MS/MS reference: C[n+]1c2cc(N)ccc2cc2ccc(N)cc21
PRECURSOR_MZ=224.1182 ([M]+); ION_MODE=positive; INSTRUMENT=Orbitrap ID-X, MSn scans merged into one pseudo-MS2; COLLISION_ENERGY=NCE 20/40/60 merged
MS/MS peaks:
+++ (above 30% of base peak)	181.0761	182.0839	209.0948	224.1184
++ (5-30%)	154.0651
+ (below 5%)	145.0648	164.0495	207.0918
